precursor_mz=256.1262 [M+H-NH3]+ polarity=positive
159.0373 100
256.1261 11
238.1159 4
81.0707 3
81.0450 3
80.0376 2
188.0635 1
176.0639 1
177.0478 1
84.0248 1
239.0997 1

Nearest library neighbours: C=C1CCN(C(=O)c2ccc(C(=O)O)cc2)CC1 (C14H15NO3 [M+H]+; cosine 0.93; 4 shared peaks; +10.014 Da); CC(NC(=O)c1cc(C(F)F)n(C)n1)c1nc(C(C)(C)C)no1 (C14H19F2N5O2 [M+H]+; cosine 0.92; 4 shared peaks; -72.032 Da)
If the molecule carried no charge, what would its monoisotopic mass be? 272.1449
Top-ranked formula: C12H18F2N4O
Fragment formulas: 238.1159 C12H14F2N3+, 159.0373 C6H5F2N2O+, 81.0707 C6H9+
Functional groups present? amide; primary amine; pyrazole
Connectivity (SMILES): Cn1nc(C(=O)NC(C)(CN)C2CC2)cc1C(F)F
MS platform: Bruker timsTOF Pro 2
Which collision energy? 20/40/60 eV combined
CCS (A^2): 165.4
